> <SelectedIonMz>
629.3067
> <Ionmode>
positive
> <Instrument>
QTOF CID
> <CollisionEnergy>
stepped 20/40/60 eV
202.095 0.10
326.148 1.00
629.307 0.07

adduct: [2M+Na]+
formula: C16H21N3O3
fragments: 326.148 C16H21N3NaO3+, 202.095 C9H13N3NaO+
groups: carboxylic acid, amide, pyrazole
smiles: CC1CCCc2cc(C(=O)NC3CC(C(=O)O)C4CC34)nn21
